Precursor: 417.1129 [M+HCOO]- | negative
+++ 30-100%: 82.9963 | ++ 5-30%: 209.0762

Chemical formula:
C19H20N2O4S
Precursor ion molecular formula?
C20H21N2O6S-
Which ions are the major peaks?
209.0762 C10H13N2OS-, 82.9963 C4H3S-
Structure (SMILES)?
O=C(NC1CCN(C(=O)Cc2ccc3c(c2)OCO3)CC1)c1ccsc1
MS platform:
Bruker timsTOF Pro 2
Collision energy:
60 eV
Collision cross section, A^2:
199.7
